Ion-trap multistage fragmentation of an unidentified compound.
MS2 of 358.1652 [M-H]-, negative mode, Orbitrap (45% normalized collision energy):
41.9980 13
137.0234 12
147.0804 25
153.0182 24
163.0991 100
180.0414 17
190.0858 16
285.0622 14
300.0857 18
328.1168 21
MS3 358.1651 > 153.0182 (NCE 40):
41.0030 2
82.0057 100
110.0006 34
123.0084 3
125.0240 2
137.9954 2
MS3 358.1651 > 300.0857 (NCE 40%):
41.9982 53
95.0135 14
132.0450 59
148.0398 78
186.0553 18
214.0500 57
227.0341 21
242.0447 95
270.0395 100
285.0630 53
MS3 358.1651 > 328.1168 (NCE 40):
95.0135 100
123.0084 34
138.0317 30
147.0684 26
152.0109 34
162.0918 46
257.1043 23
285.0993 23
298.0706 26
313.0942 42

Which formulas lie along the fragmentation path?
C20H24NO5- -(C4H10)-> C16H14NO5-
C20H24NO5- -(C2H6)-> C18H18NO5-
formula: C20H25NO5
smiles: c1(NC(=O)c2cc(OC)c(OC)c(OC)c2)cc(C)c(O)cc1C(C)C
name: N-(4-Hydroxy-2-isopropyl-5-methylphenyl)-3,4,5-trimethoxybenzamide
